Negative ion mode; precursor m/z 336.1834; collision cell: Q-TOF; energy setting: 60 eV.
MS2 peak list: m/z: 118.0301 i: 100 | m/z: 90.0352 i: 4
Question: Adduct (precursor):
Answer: [M-H]-
Question: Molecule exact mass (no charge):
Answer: 337.1903
Question: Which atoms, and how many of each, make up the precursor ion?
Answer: C19H22N5O-
Question: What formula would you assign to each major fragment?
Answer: 118.0301 C7H4NO-, 90.0352 C6H4N-
Question: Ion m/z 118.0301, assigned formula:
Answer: C7H4NO-
Question: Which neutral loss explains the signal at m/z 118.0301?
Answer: C12H18N4
Question: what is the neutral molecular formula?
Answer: C19H23N5O
Question: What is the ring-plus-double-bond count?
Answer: 11
Question: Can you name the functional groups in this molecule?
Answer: tertiary amine; nitrile; benzene ring; piperidine
Question: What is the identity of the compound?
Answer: 3-{2-[4-(5-cyclopropyl-1H-1,2,4-triazol-3-yl)piperidin-1-yl]ethoxy}benzonitrile
Question: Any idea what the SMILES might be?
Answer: N#Cc1cccc(OCCN2CCC(c3n[nH]c(C4CC4)n3)CC2)c1
